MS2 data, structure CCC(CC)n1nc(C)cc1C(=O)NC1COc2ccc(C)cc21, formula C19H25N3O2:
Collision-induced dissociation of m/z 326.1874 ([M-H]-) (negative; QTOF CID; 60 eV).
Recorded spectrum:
> 81.0459|100 <C4H5N2->
> 107.0511|20 <C7H7O->
> 110.0967|4
> 119.0474|2
> 121.0657|3 <C8H9O->
> 131.0507|22 <C9H7O->
> 184.0151|5
Ion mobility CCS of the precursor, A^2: 184.5
